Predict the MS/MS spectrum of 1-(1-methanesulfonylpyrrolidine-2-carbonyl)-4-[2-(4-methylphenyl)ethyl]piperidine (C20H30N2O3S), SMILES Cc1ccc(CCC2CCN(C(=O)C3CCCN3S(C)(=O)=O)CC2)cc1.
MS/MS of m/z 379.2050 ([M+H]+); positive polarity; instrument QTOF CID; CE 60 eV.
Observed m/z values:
{68.0499, 3} C4H6N+
{70.0661, 99} C4H8N+
{78.9855, 5} CH3O2S+
{82.0653, 3} C5H8N+
{84.0812, 6} C5H10N+
{95.0863, 3} C7H11+
{105.0706, 34} C8H9+
{131.0866, 6} C10H11+
{145.1015, 4} C11H13+
{148.0435, 100} C5H10NO2S+
{204.1751, 18} C14H22N+
{232.1704, 21} C15H22NO+
